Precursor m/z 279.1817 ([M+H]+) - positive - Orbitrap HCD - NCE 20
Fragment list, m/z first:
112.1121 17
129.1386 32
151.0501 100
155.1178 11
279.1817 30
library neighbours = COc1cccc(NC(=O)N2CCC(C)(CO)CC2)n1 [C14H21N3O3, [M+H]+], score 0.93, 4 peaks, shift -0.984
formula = C14H22N4O2
groups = methoxy; tertiary amine; urea; pyridine; piperidine
smiles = COc1ccc(NC(=O)NCC2CCN(C)CC2)cn1
